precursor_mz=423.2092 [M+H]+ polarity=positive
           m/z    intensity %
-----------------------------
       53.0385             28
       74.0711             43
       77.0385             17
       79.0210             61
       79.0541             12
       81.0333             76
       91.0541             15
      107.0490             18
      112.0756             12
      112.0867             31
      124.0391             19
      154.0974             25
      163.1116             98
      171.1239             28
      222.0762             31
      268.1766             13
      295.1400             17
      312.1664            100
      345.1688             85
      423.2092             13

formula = C17H26N8O5
fragments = 312.1664 C13H22N5O4+, 222.0762 C11H12NO4+, 112.0867 C5H10N3+, 81.0333 C5H5O+, 74.0711 C2H8N3+
np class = Carbohydrates > Nucleosides > Pyrimidine nucleos(t)ides
name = Blasticidin S
smiles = C(CN(C)C(=N)N)C(N)CC(=O)NC1C=CC(n2ccc(N)nc2=O)OC1C(=O)O
reported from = Streptomyces griseochromogenes, Streptomyces morookaense, Streptomyces lividans and 3 more
instrument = Orbitrap ID-X, MSn scans merged into one pseudo-MS2
collision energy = stepped or merged NCE 20/30/40/60
